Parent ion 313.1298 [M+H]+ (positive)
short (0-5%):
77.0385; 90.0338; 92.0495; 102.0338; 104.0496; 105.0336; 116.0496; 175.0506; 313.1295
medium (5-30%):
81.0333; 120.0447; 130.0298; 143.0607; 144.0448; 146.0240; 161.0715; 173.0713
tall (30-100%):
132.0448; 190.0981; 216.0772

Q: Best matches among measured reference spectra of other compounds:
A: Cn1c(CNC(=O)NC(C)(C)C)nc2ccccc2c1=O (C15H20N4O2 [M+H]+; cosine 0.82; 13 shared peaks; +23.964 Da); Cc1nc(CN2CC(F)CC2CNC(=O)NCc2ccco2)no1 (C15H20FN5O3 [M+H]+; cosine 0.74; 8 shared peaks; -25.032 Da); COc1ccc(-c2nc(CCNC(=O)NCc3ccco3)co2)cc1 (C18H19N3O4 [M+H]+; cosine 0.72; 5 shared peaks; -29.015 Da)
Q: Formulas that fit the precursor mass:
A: C8H18ClFN8O2 (0.0 ppm), C16H16N4O3 (+0.9 ppm), C13H20ClF3N2O (+2.9 ppm), C12H20F3N2O2P (+3.4 ppm); 41 CHNOPSFCl formulas within 10 ppm
Q: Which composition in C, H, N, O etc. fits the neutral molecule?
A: C16H16N4O3
Q: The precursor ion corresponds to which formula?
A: C16H17N4O3+
Q: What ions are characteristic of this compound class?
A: 77.0385 = phenyl
Q: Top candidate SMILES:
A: Cn1c(CNC(=O)NCc2ccco2)nc2ccccc2c1=O
Q: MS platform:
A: Bruker timsTOF Pro 2
Q: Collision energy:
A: 20/40/60 eV combined
Q: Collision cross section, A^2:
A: 171.7
